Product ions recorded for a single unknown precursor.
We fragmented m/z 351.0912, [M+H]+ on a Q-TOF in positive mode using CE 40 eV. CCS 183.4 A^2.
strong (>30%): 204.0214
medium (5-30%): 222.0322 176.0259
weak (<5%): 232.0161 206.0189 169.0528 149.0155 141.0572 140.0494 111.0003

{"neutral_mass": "350.0833", "precursor_ion": "C17H17ClFN2O3+", "fragments": "204.0214 C11H7ClNO+; 176.0259 C10H7ClN+", "formula": "C17H16ClFN2O3", "rdbe": "10", "groups": "amide; alcohol; benzene ring; pyridine; pyrrolidine; aryl chloride", "smiles": "O=C(c1cccc(Oc2ccc(Cl)cc2)n1)N1CCC(F)(CO)C1"}
